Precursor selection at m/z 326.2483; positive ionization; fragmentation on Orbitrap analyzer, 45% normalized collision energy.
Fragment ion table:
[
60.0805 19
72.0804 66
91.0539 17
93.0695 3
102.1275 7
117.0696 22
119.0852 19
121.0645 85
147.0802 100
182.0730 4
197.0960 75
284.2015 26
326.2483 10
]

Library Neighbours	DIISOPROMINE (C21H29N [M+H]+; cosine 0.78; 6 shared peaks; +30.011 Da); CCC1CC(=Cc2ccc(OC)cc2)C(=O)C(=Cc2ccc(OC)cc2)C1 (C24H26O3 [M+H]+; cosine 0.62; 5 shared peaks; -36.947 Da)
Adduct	[M+H]+
Neutral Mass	325.2406
Formula	C22H31NO
Groups	phenol, tertiary amine, benzene ring
Smiles	CC(C)N(CCC(c1ccccc1)c1cc(C)ccc1O)C(C)C
Name	tolterodine
